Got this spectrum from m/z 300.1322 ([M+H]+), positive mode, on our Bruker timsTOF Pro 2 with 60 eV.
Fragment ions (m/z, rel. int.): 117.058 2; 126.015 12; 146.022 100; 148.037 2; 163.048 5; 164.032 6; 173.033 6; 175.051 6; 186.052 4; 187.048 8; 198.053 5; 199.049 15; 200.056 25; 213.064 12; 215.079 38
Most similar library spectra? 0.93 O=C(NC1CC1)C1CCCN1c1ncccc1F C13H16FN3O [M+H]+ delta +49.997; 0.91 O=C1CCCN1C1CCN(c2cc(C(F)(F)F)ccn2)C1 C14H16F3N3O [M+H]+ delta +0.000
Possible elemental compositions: C9H22FN5OS2 (-0.2 ppm), C14H16F3N3O (+1.3 ppm), C8H18FN5O6 (+2.7 ppm), C12H21N5S2 (+3.6 ppm), C9H17N9OS (-9.2 ppm); 30 CHNOPSFCl formulas within 10 ppm
What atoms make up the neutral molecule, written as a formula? C14H16F3N3O
What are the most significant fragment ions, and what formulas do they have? 215.079 C10H10F3N2+; 200.056 C9H7F3N2+; 199.049 C9H6F3N2+; 146.022 C6H3F3N+; 126.015 C6H2F2N+
Structure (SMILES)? O=C(NC1CC1)C1CCCN1c1ccc(C(F)(F)F)cn1
